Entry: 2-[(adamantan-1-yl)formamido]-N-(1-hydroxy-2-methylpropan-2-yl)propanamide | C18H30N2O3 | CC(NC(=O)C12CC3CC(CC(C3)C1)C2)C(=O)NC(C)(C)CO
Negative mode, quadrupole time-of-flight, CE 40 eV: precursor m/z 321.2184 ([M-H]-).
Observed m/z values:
**30-100%** 321.219 [C18H29N2O3-],232.135 [C14H18NO2-]
**5-30%** 319.204,291.207 [C17H27N2O2-],249.161 [C14H21N2O2-],204.139 [C13H18NO-],178.124 [C11H16NO-]
**0-5%** 234.150 [C14H20NO2-]
